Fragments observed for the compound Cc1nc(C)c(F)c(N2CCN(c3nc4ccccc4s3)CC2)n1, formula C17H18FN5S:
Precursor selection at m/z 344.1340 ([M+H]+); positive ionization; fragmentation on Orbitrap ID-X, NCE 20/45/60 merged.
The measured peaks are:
100.0556 21
109.0106 32
125.0509 45
127.0666 26
136.0215 50
141.0822 155
148.0868 38
150.0372 73
168.0930 653
175.0327 32
177.0480 183
179.0273 22
188.0404 23
194.1087 42
203.0637 655
204.0590 25
344.1335 999
